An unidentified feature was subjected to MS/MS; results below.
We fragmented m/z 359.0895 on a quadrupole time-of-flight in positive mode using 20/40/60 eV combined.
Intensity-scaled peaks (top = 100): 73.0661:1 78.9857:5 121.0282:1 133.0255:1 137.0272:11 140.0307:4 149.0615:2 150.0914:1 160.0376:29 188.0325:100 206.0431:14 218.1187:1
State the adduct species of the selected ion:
[M+NH4]+
Determine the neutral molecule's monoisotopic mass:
341.0545
Formula, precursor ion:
C12H18F3N2O5S+
Can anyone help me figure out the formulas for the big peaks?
188.0325 C8H5F3NO+, 160.0376 C7H5F3N+, 140.0307 C7H4F2N+, 137.0272 C4H9O3S+, 78.9857 CH3O2S+
Q: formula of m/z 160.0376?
C7H5F3N+
Name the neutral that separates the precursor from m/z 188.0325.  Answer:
C4H13NO4S
Molecular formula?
C12H14F3NO5S
What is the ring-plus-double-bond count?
5
Substructure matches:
carboxylic acid, methoxy, aniline nitrogen, sulfonamide, benzene ring, trifluoromethyl
Inferred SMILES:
COC(C)CS(=O)(=O)Nc1cc(C(=O)O)cc(C(F)(F)F)c1
Which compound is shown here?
3-(2-methoxypropanesulfonamido)-5-(trifluoromethyl)benzoic acid
